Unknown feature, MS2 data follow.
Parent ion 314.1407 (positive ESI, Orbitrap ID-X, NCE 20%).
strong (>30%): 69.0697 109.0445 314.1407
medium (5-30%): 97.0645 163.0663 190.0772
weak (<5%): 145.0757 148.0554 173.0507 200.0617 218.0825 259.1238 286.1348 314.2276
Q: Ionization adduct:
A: [M+H]+
Q: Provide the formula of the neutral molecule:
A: C16H16FN5O
Q: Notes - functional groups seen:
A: benzene ring, aryl fluoride
Q: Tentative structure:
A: c1ccc(F)cc1Cn1cc(-c2noc(C3CCCC3)n2)nn1
Q: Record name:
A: 5-CYCLOPENTYL-3-{1-[(3-FLUOROPHENYL)METHYL]-1H-1,2,3-TRIAZOL-4-YL}-1,2,4-OXADIAZOLE
